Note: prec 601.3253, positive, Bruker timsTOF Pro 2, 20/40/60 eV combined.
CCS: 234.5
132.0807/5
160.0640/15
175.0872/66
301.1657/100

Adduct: [2M+H]+. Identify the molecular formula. C16H20N4O2. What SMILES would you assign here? CCCCc1noc(CNc2cccc3c2CCNC3=O)n1. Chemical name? 5-{[(3-butyl-1,2,4-oxadiazol-5-yl)methyl]amino}-1,2,3,4-tetrahydroisoquinolin-1-one.
